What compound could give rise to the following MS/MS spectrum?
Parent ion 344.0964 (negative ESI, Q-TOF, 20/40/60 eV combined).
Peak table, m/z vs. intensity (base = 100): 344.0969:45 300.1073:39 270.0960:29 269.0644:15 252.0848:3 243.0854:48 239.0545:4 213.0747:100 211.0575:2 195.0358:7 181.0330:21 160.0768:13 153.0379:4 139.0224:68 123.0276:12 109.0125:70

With [M-H]- as the ion type, we get M = 344.0964 + 1.0073 = 345.1037.
Q: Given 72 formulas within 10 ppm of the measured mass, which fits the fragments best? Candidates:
C18H19NO4S +0.6 ppm, 100%
C12H20N5O3PS +3.6 ppm, 100%
C11H16FN7O3S +5.0 ppm, 100%
Tied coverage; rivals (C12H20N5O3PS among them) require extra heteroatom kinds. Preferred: C18H19NO4S, +0.6 ppm, RDBE 10.
Main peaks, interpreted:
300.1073 C17H18NO2S-, loss of carbon dioxide (CO2)
270.0960 C16H16NOS-, loss of C2H2O3
269.0644 C16H13O2S-, loss of glycine (C2H5NO2)
195.0358 C9H9NO2S-, loss of C9H9O2
181.0330 C9H9O2S-, loss of C9H9NO2
160.0768 C10H10NO-, loss of C8H8O3S
139.0224 C7H7OS-, loss of C11H11NO3
123.0276 C7H7S-, loss of C11H11NO4
109.0125 C6H5S-, loss of C12H13NO4
Structure: C(C(=O)O)N(Cc1ccc(C)cc1)C(=O)c1cc2c(s1)CCOC2 (C18H19NO4S).
